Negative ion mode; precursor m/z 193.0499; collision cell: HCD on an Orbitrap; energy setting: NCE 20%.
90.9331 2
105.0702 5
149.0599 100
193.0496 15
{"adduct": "[M-H]-", "formula": "C10H10O4", "fragments": "149.0599 C9H9O2-; 105.0702 C8H9-", "neutral_losses": "CO2 (carbon dioxide) to 149.0599", "smiles": "O=C(O)CC1COc2cc(O)ccc21"}
